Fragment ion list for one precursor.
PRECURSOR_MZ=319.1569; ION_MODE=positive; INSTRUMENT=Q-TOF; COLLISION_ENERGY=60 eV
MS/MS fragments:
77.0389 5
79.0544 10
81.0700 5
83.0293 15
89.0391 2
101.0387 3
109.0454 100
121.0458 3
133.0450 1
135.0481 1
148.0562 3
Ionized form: [M+H]+. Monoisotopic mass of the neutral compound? 318.1492. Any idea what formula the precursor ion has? C16H20FN4O2+. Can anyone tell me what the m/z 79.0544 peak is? C6H7+. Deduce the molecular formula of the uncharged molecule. C16H19FN4O2. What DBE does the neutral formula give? 9. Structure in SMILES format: c1ccc(F)cc1Cn1cc(C(=O)NC2(CCO)CCC2)nn1.
